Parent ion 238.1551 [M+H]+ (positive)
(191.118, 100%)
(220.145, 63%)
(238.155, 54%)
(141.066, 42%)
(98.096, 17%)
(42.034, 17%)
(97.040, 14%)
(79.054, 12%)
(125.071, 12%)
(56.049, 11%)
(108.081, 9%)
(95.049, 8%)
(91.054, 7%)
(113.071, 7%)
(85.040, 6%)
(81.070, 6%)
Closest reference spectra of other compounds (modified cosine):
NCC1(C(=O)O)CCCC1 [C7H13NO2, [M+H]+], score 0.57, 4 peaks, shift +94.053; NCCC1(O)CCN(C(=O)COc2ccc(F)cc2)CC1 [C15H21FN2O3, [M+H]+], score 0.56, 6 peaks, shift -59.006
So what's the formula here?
C12H19N3O2
Formula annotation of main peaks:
220.145 C12H18N3O+, 191.118 C11H15N2O+, 141.066 C6H9N2O2+, 98.096 C6H12N+, 42.034 C2H4N+
Structure, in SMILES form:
CCn1cc2c(n1)C(O)CC1(CCNCC1)O2
Instrument:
Orbitrap ID-X, MSn scans merged into one pseudo-MS2
Energy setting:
merged NCE 20/30/40/60
